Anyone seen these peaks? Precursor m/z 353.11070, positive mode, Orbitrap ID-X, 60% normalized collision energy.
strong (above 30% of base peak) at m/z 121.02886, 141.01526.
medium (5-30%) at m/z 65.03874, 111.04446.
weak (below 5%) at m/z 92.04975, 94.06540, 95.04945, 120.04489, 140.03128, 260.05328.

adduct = [M+H]+
candidate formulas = C10H21ClF3N4O2P (-2.4 ppm), C20H14F2N2O2 (+3.1 ppm), C9H22FN2O9P (-3.6 ppm), C9H22F2N4O4S2 (-4.6 ppm); 58 CHNOPSFCl formulas within 5 ppm
formula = C20H14F2N2O2
fragments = 141.01526 C7H3F2O+, 140.03128 C7H4F2N+
groups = amide; benzene ring; aryl fluoride
smiles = O=C(Nc1ccccc1)c1ccc(NC(=O)c2cc(F)ccc2F)cc1
